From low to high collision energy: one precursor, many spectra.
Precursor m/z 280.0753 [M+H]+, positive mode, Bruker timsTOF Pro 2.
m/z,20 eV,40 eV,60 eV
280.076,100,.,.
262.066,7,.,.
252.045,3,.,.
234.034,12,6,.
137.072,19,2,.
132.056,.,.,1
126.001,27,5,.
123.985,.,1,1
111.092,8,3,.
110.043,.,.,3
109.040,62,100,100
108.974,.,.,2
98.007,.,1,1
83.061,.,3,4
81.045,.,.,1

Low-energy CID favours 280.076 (C12H14N3O3S+), whereas high-energy CID favours 109.040 (C5H5N2O+).
Formula: C12H13N3O3S
Smiles: CCn1nc(C)cc1C(=O)Nc1cc(C(=O)O)cs1
